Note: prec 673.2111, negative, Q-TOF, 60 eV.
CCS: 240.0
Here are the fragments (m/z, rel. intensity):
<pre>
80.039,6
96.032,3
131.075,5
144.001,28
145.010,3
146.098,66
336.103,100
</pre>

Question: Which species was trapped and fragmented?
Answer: [2M-H]-
Question: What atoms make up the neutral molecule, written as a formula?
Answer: C15H19N3O4S
Question: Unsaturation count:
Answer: 8
Question: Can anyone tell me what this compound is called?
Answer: 2-{[4-(5-methyl-1H-pyrazole-4-sulfonamido)phenyl]methyl}butanoic acid
Question: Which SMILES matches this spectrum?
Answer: CCC(Cc1ccc(NS(=O)(=O)c2cn[nH]c2C)cc1)C(=O)O
